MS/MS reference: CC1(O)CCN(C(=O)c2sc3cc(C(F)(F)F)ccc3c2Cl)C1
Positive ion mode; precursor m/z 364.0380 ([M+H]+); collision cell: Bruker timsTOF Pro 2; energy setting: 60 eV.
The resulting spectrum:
234.9595 (100, C9H3ClF3S+), 262.9542 (36, C10H3ClF3OS+), 190.9878 (31), 199.9911 (25), 214.9533 (2, C9H2ClF2S+)
